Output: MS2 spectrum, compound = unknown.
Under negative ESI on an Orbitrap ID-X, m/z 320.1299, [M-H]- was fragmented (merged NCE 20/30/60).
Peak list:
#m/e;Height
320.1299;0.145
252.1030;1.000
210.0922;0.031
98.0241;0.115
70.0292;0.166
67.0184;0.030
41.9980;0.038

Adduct [M-H]- -> M = 320.1299 + 1.0073 = 321.1372 Da
Only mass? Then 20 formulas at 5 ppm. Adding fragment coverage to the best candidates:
C20H19NO3 +2.1 ppm, 100%
C10H17F2N7O3 +3.4 ppm, 100%
C12H23N3O5S +4.2 ppm, 100%
C15H20ClN5O +4.8 ppm, 100%
Parsimony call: C20H19NO3 (+2.1 ppm, RDBE 12) beats C10H17F2N7O3, which covers the fragments equally but needs more heteroatom kinds.
Key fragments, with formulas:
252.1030 C16H14NO2-, loss of C4H4O
210.0922 C14H12NO-, loss of C6H6O2
98.0241 C4H4NO2-, loss of C16H14O
70.0292 C3H4NO-, loss of C17H14O2
67.0184 C4H3O-, loss of C16H15NO2
41.9980 CNO-, loss of C19H18O2; cyanate
Fragment-to-structure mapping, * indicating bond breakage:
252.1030 *C(C)(O)CNC(=O)c1ccc(-c2ccccc2)cc1
210.0922 *CNC(=O)c1ccc(-c2ccccc2)cc1
98.0241 *C(=O)NCC(*)(C)O
70.0292 *NCC(*)(C)O
Compound: CC(O)(CNC(=O)c1ccc(-c2ccccc2)cc1)c1ccco1; Formula: C20H19NO3
